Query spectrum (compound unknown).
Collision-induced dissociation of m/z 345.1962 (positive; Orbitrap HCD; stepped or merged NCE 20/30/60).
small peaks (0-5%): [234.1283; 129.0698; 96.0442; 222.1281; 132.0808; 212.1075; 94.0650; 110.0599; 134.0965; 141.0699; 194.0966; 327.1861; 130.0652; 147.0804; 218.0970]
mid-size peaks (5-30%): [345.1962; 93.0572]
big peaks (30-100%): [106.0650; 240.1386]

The [M+H]+ assignment implies a neutral mass of 345.1962 - 1.0073 = 344.1889 Da.
Filtering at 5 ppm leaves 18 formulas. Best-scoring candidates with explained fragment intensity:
C23H24N2O +0.2 ppm, 100%
C13H22F2N8O +1.3 ppm, 98%
C20H25FN2O2 -3.1 ppm, 97%
Coverage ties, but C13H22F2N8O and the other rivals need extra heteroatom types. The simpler C23H24N2O is right (+0.2 ppm; RDBE 13).
The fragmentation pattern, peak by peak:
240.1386 C16H18NO+, loss of C7H7N
234.1283 C17H16N+, loss of C6H9NO
106.0650 C7H8N+, loss of C16H17NO
93.0572 C6H7N+, loss of C17H18NO
Best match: CC(CCc1ccccn1)(CCc1ccccn1)C(=O)c1ccccc1 [C23H24N2O]
